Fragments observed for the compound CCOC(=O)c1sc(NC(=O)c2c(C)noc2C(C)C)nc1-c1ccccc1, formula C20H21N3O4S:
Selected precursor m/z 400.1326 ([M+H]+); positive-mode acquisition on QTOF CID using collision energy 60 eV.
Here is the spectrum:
+ [below 5%]: 133.011
++ [5-30%]: 71.050, 104.050, 203.028
+++ [above 30% of base peak]: 82.029, 152.071
